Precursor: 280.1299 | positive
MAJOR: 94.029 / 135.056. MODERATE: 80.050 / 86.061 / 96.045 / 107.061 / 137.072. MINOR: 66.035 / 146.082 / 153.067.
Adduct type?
[M+H]+
Formulas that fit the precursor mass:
C13H17N3O4 (+2.6 ppm), C8H18ClN7O2 (+5.6 ppm), C14H18FN3S (+7.4 ppm); 18 CHNOPSFCl formulas within 10 ppm
Which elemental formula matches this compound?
C13H17N3O4
Parent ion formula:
C13H18N3O4+
Which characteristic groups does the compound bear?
carboxylic acid; amide; morpholine; pyrimidine
Suggested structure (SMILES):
Cc1ncc(C(=O)N2CCOCC2CC(=O)O)c(C)n1
Which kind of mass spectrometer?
Bruker timsTOF Pro 2
Which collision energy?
40 eV
Collision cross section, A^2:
162.1
